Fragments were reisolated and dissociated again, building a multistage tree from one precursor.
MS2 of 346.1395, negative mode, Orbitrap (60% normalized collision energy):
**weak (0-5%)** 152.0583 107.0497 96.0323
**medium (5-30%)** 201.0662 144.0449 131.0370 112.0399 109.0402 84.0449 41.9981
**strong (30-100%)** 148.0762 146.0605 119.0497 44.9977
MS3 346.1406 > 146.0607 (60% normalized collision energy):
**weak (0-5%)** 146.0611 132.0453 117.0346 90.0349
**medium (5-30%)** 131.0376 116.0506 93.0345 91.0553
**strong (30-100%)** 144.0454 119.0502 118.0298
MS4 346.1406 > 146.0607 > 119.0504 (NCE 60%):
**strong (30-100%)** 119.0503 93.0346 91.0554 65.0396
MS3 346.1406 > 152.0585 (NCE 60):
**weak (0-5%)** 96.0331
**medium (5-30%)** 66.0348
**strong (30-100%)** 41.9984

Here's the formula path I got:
C17H20N3O5- -(C8H12N2O4)-> C9H8NO- -(CHN)-> C8H7O-
C17H20N3O5- -(C10H12NO3)-> C7H8N2O2-
Question: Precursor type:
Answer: [M+HCOO]-
Question: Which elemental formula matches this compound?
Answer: C16H19N3O3
Question: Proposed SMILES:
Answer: C1CN(C(=O)Nc2c(C)noc2CC)Cc2cc(O)ccc21
